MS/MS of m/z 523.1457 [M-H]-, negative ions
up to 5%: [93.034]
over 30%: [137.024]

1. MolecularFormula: C24H28O13
2. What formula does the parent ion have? C24H27O13-
3. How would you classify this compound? Organic oxygen compounds > Organooxygen compounds > Carbohydrates and carbohydrate conjugates
4. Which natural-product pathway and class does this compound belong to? Terpenoids; Meroterpenoids
5. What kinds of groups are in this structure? ester, phenol, alcohol, glycoside, benzene ring
6. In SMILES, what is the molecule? c1(O)ccc(C(=O)OCC2(O)COC(OC3C(Oc4ccc(O)cc4)OC(CO)C(O)C3O)C2O)cc1
7. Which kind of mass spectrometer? Orbitrap ID-X
8. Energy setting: NCE 30
